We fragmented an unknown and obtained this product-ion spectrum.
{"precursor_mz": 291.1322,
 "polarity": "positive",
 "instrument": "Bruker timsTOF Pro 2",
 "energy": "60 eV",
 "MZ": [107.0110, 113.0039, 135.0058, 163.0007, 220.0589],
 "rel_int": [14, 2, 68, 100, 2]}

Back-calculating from [M+H]+, 291.1322 - 1.0073 yields a neutral mass of 290.1249 Da.
Filtering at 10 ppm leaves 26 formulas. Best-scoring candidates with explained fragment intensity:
C8H15FN8O3 -0.7 ppm, 100%
C13H17F3N2O2 +2.5 ppm, 100%
C15H18N2O4 -6.0 ppm, 100%
Same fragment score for C13H17F3N2O2 and C15H18N2O4; reported formula C13H17F3N2O2 (error +2.5 ppm, RDBE 5).
Peak-by-peak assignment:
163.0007 C6H2F3O2+, loss of C7H16N2
135.0058 C5H2F3O+, loss of C8H16N2O
107.0110 C4H2F3+, loss of C9H16N2O2
The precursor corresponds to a C13H17F3N2O2 species with structure CN(CCN1CCCC1)C(=O)c1ccoc1C(F)(F)F.
